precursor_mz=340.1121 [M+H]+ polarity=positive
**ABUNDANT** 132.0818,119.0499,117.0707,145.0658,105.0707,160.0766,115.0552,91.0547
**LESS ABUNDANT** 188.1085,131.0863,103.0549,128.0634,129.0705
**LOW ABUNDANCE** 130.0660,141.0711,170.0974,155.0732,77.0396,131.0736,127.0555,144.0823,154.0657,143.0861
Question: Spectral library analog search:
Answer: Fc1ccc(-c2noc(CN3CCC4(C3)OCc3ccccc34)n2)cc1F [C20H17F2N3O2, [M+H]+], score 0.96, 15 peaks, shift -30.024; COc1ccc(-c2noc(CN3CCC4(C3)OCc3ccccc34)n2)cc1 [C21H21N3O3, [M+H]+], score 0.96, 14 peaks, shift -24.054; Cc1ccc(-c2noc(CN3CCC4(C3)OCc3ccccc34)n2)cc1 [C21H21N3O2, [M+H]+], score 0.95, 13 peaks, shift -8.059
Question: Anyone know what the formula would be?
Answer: C18H17N3O2S
Question: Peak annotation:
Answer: 145.0658 C10H9O+; 132.0818 C9H10N+; 119.0499 C8H7O+; 117.0707 C9H9+; 105.0707 C8H9+
Question: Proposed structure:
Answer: c1ccc2c(c1)COC21CCN(Cc2nc(-c3ccsc3)no2)C1
Question: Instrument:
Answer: Bruker timsTOF Pro 2
Question: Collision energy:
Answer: 60 eV
Question: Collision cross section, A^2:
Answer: 184.8
